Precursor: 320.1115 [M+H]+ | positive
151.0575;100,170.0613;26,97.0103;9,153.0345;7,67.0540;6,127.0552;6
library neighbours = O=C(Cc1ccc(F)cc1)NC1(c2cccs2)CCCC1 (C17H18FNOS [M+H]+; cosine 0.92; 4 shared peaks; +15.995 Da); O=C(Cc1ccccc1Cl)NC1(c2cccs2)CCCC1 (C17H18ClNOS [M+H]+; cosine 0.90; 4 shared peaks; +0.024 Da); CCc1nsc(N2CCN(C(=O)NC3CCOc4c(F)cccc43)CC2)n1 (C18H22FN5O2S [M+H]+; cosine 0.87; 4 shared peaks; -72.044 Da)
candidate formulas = C17H18FNO2S (0.0 ppm), C10H22ClNO8 (+2.6 ppm), C11H21Cl2F2N3O (+3.9 ppm), C12H13N7O4 (+4.1 ppm); 26 CHNOPSFCl formulas within 5 ppm
formula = C17H18FNO2S
fragments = 170.0613 C8H9FNO2+; 153.0345 C8H6FO2+; 151.0575 C9H11S+; 127.0552 C7H8FO+; 97.0103 C5H5S+; 67.0540 C5H7+
groups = amide; methoxy; benzene ring; thiophene; aryl fluoride
smiles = COc1ccc(C(=O)NC2(c3cccs3)CCCC2)cc1F
instrument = Orbitrap ID-X
collision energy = NCE 30%
